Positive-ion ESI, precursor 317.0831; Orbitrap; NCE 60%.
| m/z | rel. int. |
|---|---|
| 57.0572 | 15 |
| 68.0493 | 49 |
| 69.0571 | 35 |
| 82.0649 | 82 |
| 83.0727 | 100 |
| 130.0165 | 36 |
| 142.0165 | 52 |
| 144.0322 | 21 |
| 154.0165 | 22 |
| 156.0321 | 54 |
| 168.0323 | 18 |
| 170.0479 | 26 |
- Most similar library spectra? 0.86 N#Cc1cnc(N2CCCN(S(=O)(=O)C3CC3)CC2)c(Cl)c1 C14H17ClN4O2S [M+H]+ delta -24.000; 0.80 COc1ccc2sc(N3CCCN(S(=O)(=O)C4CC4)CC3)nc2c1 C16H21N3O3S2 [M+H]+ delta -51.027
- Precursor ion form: [M+H]+
- Formula: C12H17ClN4O2S
- What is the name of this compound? 1-(5-chloropyrimidin-2-yl)-4-(cyclopropanesulfonyl)-1,4-diazepane
- Assigned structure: N1(c2ncc(Cl)cn2)CCCN(S(=O)(=O)C2CC2)CC1
